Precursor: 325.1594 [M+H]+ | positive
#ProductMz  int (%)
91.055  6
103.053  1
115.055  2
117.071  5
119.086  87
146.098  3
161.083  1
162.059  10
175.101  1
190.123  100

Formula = C16H24N2O3S
Smiles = CCc1ccccc1CC(=O)NCCN1CCS(=O)(=O)CC1
Instrument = Bruker timsTOF Pro 2
Collision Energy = 40 eV
